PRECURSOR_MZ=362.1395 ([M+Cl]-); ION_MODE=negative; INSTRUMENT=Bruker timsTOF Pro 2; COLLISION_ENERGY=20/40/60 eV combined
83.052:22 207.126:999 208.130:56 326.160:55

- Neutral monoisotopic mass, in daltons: 327.1695
- Top-ranked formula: C17H21N5O2
- Precursor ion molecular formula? C17H21ClN5O2-
- Resolved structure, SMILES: Cn1cc(NC(=O)C2CCCN(C(=O)Nc3ccccc3)C2)cn1
